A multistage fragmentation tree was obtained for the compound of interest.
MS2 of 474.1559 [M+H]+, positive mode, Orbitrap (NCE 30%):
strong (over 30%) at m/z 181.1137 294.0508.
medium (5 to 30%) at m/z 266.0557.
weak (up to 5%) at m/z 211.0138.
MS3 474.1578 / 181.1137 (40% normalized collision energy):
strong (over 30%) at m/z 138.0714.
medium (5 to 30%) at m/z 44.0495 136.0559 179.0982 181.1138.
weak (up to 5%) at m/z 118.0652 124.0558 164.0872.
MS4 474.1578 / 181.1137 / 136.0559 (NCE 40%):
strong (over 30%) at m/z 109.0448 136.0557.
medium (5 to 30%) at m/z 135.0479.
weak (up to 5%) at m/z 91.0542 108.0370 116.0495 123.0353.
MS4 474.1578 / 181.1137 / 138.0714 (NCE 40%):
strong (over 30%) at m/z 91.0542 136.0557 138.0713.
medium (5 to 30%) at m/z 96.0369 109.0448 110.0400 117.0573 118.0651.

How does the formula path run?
C23H23F3N5OS+, minus C13H9F2N3OS gives C10H14FN2+, minus C2H7N gives C8H7FN+
C23H23F3N5OS+, minus C13H9F2N3OS gives C10H14FN2+, minus C2H5N gives C8H9FN+
Predicted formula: C23H22F3N5OS. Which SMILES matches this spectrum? CCc1nc2sc(C(c3ccc(F)c(F)c3)N3CCN(c4ccc(F)cc4)CC3)c(O)n2n1.
